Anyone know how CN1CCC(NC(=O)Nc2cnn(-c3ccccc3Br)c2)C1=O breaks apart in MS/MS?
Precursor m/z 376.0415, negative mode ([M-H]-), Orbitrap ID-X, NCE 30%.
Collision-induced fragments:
BEGIN PEAKS
41.9981, Intensität 3 <CNO->
44.9977, Intensität 5
58.0294, Intensität 4 <C2H4NO->
78.9184, Intensität 100 <Br->
111.0559, Intensität 3 <C5H7N2O->
139.0508, Intensität 14 <C6H7N2O2->
208.9714, Intensität 3
235.9819, Intensität 3 <C9H7BrN3->
296.0136, Intensität 8
END PEAKS
